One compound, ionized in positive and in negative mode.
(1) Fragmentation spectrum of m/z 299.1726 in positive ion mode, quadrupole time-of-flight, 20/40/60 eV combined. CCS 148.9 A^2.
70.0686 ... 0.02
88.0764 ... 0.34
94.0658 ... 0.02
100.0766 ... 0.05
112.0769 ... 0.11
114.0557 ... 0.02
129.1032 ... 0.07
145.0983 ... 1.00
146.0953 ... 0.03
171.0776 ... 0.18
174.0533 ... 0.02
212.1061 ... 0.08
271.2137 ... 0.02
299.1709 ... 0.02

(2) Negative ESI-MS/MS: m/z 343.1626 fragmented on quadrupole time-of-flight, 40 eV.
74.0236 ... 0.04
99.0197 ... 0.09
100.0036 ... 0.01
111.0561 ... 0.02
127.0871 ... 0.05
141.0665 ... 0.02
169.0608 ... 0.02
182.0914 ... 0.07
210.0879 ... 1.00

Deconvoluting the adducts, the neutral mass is 298.1653 from 299.1726 as [M+H]+, 298.1644 from 343.1626 as [M+HCOO]-.
- Elemental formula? C13H22N4O4
- Assign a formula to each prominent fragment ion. from the [M+H]+ precursor, 171.0776 C7H11N2O3+, 145.0983 C6H13N2O2+, 129.1032 C6H13N2O+, 112.0769 C6H10NO+, 88.0764 C4H10NO+
- Identify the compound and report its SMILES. CC1NC(=O)CCC1NC(=O)NCC(=O)N1CCOCC1
